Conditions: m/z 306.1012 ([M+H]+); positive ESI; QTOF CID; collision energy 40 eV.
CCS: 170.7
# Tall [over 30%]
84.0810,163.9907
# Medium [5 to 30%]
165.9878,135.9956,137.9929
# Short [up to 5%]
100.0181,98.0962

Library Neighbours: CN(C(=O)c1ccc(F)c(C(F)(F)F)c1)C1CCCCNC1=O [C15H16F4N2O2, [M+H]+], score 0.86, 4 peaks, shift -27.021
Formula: C15H16ClN3O2
Smiles: CN(C(=O)c1cc(C#N)ccc1Cl)C1CCCCNC1=O
